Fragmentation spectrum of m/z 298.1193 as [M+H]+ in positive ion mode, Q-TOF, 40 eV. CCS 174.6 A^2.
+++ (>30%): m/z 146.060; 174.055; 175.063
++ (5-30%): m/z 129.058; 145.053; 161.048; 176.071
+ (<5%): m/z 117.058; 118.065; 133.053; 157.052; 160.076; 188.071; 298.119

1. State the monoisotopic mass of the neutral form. 297.1113
2. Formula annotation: C16H15N3O3
3. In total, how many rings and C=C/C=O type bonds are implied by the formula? 11
4. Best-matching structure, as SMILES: COc1cc2ccncc2cc1OCc1noc(C2CC2)n1
